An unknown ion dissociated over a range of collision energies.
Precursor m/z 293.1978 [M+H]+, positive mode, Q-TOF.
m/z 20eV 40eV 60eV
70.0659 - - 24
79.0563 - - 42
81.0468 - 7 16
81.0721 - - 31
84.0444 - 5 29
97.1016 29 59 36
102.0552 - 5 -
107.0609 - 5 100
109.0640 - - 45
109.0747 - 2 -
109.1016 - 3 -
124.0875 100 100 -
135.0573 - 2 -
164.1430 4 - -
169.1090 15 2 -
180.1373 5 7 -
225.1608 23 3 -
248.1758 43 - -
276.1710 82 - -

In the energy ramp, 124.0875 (C6H10N3+) starts as the base peak and 107.0609 (C6H7N2+) ends as it.
- Write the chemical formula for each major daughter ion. 276.1710 C15H22N3O2+; 248.1758 C14H22N3O+; 225.1608 C12H21N2O2+; 169.1090 C7H13N4O+; 124.0875 C6H10N3+; 109.0640 C7H9O+; 107.0609 C6H7N2+; 97.1016 C7H13+
- what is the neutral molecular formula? C15H24N4O2
- What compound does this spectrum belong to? 2-(cycloheptylformamido)-2-methyl-3-(1H-pyrazol-1-yl)propanamide
- 2D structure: CC(Cn1cccn1)(NC(=O)C1CCCCCC1)C(N)=O
